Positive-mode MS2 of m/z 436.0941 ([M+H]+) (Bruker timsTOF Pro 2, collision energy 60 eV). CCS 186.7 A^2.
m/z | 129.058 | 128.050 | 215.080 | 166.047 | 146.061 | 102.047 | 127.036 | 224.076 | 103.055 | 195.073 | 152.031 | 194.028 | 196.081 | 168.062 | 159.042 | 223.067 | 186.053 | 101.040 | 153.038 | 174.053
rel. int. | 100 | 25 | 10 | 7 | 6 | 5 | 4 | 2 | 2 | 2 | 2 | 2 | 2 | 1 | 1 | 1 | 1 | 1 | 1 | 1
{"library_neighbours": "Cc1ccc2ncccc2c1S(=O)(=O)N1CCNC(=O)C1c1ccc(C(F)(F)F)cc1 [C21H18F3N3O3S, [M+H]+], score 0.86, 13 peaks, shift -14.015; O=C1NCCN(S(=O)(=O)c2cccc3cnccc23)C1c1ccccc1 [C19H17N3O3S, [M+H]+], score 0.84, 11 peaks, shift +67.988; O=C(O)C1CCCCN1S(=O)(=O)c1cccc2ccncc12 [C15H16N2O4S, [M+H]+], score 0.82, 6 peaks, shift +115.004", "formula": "C20H16F3N3O3S", "fragments": "215.080 C10H10F3N2+, 166.047 C9H6F2N+", "rdbe": "13", "smiles": "O=C1NCCN(S(=O)(=O)c2cccc3ncccc23)C1c1ccc(C(F)(F)F)cc1"}
